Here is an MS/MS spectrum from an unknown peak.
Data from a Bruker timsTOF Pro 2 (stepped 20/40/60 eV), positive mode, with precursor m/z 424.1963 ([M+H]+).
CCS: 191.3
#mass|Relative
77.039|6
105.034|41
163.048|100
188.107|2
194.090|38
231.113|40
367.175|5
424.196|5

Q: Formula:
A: C20H24F3N5O2
Q: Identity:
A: 1-(1-benzoylpiperidin-3-yl)-3-methyl-3-{[1-methyl-3-(trifluoromethyl)-1H-pyrazol-4-yl]methyl}urea
Q: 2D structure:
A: CN(Cc1cn(C)nc1C(F)(F)F)C(=O)NC1CCCN(C(=O)c2ccccc2)C1
